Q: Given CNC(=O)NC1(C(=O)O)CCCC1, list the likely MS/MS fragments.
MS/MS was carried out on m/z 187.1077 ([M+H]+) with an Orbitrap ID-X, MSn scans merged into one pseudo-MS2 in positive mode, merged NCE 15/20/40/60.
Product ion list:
large (30-100%): [84.081 [C5H10N+],130.086 [C6H12NO2+]]
medium (5-30%): [67.054 [C5H7+]]
small (0-5%): [41.039 [C3H5+],56.049 [C3H6N+],65.038 [C5H5+]]
